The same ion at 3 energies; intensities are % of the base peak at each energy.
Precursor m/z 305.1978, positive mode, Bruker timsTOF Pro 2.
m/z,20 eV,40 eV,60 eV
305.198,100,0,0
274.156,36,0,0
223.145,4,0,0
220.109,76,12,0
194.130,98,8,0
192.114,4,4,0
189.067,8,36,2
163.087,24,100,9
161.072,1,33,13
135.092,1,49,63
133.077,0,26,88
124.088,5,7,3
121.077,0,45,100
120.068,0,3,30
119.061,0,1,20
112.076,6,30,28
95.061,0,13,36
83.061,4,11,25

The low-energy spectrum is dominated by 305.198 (C16H25N4O2+), the high-energy spectrum by 121.077 (C7H9N2+).
Name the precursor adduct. [M+H]+. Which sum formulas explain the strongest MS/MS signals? 274.156 C15H20N3O2+, 220.109 C11H14N3O2+, 194.130 C10H16N3O+, 189.067 C10H9N2O2+, 163.087 C9H11N2O+, 161.072 C9H9N2O+, 135.092 C8H11N2+, 133.077 C8H9N2+. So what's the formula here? C16H24N4O2. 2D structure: CCC=CCNC(=O)C1CCC(=O)N(C)C1c1nccn1C.
